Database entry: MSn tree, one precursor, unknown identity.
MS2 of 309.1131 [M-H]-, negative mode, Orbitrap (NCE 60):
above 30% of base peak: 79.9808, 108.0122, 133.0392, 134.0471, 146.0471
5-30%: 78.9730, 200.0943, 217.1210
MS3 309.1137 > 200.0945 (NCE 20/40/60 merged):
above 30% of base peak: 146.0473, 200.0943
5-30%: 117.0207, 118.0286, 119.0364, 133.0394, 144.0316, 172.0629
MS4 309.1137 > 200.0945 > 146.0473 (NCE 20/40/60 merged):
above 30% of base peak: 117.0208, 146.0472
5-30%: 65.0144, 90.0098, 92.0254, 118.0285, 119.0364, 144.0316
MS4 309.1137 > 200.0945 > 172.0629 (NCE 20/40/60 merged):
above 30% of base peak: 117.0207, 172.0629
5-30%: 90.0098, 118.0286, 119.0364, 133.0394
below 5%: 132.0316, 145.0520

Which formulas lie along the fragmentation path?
C12H17N6O2S- -(C2H7NO2S)-> C10H10N5- -(C4H6)-> C6H4N5-
C12H17N6O2S- -(C2H7NO2S)-> C10H10N5- -(C2H4)-> C8H6N5-
formula	C12H18N6O2S
smiles	CCS(=O)(=O)NC1CCN(c2ncnc3nc[nH]c23)CC1
